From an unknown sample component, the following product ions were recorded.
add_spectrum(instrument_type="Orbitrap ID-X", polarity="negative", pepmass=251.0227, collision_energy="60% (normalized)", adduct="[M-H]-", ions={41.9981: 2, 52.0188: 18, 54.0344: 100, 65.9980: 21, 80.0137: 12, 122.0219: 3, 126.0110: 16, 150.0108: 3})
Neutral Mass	252.0302
Precursor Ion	C11H8ClN2O3-
Fragments	65.9980 C3NO-; 54.0344 C3H4N-; 52.0188 C3H2N-
Diagnostic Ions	41.9981 = cyanate
Formula	C11H9ClN2O3
Rdbe	8
Groups	carboxylic acid; lactam; benzene ring; aryl chloride
Smiles	O=C1CC(CC(=O)O)=NN1c1cccc(Cl)c1
